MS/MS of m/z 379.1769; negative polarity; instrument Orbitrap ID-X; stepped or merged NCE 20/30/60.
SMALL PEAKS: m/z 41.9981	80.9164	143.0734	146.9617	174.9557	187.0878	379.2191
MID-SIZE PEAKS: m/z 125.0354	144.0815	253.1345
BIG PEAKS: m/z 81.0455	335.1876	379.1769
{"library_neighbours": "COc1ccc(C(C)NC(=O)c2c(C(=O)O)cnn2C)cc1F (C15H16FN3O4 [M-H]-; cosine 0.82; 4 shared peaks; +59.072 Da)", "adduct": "[M-H]-", "candidate_formulas": "C21H24N4O3 (-1.7 ppm), C12H26FN8O3P (-2.0 ppm), C18H30F2O4S (+2.3 ppm), C18H33FO3S2 (-3.5 ppm), C15H30Cl2N6O (-4.3 ppm); 35 CHNOPSFCl formulas within 5 ppm", "formula": "C21H24N4O3", "neutral_losses": "CO2 (carbon dioxide) to 335.1876", "smiles": "Cc1cc(C)c2cc(C(=O)N3CCC(n4ncc(C(=O)O)c4C)CC3)[nH]c2c1"}
